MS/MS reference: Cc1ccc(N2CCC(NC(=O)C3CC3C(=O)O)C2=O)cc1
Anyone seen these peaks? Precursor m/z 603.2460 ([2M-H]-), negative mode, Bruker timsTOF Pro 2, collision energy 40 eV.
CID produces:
mz,RelativeIntensity,Ion
301.120,100,C16H17N2O4-
257.130,18,C15H17N2O2-
110.061,3,C6H8NO-
